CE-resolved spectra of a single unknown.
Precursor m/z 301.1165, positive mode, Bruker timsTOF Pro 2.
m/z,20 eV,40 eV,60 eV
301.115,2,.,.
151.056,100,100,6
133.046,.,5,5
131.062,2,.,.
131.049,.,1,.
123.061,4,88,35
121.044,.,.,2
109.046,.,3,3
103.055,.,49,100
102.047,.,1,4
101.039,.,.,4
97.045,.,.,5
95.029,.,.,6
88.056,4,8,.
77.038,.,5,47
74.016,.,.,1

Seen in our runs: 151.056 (C9H8FO+) tops the low-energy scan, 103.055 (C8H7+) tops the high-energy scan.
- What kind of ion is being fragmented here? [M+H]+
- For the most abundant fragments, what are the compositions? 151.056 C9H8FO+; 123.061 C8H8F+; 103.055 C8H7+; 77.038 C6H5+
- Neutral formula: C14H15F3N2O2
- Resolved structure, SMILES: O=C(NC1CC(F)(F)C1)NC1CCOc2ccc(F)cc21
